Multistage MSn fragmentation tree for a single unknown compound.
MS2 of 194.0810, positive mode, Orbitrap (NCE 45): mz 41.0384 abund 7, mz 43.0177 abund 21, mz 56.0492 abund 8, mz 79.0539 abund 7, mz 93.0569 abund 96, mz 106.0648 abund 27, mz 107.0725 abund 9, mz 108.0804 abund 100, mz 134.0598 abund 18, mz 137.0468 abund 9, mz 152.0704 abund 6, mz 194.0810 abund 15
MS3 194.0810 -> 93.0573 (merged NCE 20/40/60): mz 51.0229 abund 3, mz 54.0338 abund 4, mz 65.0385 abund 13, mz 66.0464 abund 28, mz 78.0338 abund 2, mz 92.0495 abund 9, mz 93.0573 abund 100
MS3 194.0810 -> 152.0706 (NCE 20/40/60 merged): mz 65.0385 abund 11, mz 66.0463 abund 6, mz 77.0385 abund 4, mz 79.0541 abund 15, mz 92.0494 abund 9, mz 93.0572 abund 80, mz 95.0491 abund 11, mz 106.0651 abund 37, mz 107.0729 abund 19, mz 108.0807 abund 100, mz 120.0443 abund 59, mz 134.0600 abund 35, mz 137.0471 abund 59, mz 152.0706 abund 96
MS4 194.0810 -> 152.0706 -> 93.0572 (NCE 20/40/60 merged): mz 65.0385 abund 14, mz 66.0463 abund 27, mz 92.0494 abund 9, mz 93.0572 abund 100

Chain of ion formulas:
C10H12NO3+ -(C4H5O3)-> C6H7N+
C10H12NO3+ -(C2H2O)-> C8H10NO2+ -(C2H3O2)-> C6H7N+
Fragmented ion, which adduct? [M+H]+
Molecular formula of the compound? C10H11NO3
Annotation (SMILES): CC(=O)N(C)c1ccc(C(=O)O)cc1
